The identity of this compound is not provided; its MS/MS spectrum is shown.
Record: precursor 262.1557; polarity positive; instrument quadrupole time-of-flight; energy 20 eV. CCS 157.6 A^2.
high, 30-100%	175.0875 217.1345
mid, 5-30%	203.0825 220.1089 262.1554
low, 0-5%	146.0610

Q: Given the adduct [M+H]+, what is the neutral mass? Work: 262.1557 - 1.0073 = 261.1484 Da.
Considering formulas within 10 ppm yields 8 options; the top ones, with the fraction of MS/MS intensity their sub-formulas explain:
C7H19N9S 0.0 ppm, 11%
C14H19N3O2 +2.7 ppm, 100%
C9H20ClN7 +5.9 ppm, 57%
C7H16FN9O +8.6 ppm, 47%
The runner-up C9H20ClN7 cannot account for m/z 217.1345, which C14H19N3O2 explains as C13H17N2O+.
C14H19N3O2 was retained as the molecular formula: +2.7 ppm, RDBE 7, best fragment agreement.
Main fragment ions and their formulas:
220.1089 C11H14N3O2+, loss of propene (C3H6)
217.1345 C13H17N2O+, loss of formamide (or NH3 + CO) (CH3NO)
203.0825 C11H11N2O2+, loss of C3H9N
175.0875 C10H11N2O+, loss of C4H9NO
146.0610 C9H8NO+, loss of C5H12N2O
Annotated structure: 2-{[2-(2-cyanophenoxy)ethyl](propan-2-yl)amino}acetamide (C14H19N3O2), c1(OCCN(CC(N)=O)C(C)C)ccccc1C#N
